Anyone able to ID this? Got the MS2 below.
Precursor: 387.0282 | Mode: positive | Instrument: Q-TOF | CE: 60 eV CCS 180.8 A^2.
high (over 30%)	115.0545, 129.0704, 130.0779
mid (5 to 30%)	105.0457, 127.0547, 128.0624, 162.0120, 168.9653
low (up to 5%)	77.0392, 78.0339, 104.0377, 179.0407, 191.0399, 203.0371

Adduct [M+H]+ -> M = 387.0282 - 1.0073 = 386.0209 Da
Elemental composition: C17H15BrN4S, +2.2 ppm, RDBE 12.
Consistent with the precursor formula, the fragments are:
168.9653 C7H6Br+, loss of C10H10N4S
162.0120 C7H4N3S+, loss of C10H12BrN
130.0779 C10H10+, loss of C7H6BrN4S
129.0704 C10H9+, loss of C7H7BrN4S
128.0624 C10H8+, loss of C7H8BrN4S
127.0547 C10H7+, loss of C7H9BrN4S
115.0545 C9H7+, loss of C8H9BrN4S
Rough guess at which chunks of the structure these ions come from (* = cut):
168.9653 *C(*)c1ccc(Br)cc1
162.0120 *c1nnc(-c2ccccn2)s1
Note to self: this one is c1cc(Br)ccc1C1CCCN1c1nnc(-c2ccccn2)s1, C17H15BrN4S.
